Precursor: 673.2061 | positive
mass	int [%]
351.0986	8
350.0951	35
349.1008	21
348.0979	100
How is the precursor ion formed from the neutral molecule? [2M+Na]+
Elemental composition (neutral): C16H20ClNO4
What's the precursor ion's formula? C32H40Cl2N2NaO8+
Which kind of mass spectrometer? Bruker timsTOF Pro 2
Energy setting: stepped 20/40/60 eV
Collision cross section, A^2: 244.2
